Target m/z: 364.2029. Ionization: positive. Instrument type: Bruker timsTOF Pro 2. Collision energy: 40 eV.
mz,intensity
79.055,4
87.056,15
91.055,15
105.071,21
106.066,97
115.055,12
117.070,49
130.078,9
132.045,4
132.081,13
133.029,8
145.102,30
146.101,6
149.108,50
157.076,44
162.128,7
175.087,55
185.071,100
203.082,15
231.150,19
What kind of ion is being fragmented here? [M+H]+. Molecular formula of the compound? C22H25N3O2. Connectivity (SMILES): Cc1ccccc1C1(CNC(=O)N2CCNC(=O)C2c2ccccc2)CC1.
